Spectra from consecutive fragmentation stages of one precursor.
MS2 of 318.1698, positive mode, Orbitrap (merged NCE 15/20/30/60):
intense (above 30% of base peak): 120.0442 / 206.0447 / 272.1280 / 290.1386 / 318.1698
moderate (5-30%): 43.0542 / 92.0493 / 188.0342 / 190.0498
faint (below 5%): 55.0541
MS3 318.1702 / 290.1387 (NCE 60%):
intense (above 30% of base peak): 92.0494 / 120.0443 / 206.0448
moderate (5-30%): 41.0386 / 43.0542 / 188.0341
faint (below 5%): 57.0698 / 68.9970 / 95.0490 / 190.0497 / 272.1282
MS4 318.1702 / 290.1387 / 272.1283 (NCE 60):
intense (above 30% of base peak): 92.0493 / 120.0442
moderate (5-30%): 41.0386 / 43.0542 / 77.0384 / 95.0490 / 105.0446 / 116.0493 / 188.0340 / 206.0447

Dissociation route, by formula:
C18H24NO4+, minus C2H4 gives C16H20NO4+, minus H2O gives C16H18NO3+
ADDUCT: [M+H]+
FORMULA: C18H23NO4
SMILES: CCCCCCn1c(=O)c(C(=O)OCC)c(O)c2ccccc21
